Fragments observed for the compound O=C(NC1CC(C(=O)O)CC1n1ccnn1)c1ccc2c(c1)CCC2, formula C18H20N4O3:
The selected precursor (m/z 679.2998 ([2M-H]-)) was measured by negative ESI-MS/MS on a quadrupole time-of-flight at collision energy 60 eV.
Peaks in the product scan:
peak_list <- data.frame(mass = c(339.1458, 270.1128, 267.1507, 265.1342, 201.1033, 160.0764, 142.0671),
  abundance = c(1.00, 0.12, 0.03, 0.02, 0.09, 0.51, 0.03))
Collision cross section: 250.5
